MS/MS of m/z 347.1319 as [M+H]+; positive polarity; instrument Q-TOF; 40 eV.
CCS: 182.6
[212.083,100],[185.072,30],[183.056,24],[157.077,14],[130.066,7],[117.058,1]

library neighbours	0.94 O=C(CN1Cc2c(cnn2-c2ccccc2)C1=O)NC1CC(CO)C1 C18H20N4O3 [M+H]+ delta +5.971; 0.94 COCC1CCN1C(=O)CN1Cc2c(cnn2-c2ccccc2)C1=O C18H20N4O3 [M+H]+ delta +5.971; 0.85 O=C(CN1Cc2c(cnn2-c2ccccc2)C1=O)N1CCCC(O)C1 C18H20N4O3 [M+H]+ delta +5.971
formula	C17H16F2N4O2
smiles	O=C(CN1Cc2c(cnn2-c2ccccc2)C1=O)N1CC(C(F)F)C1
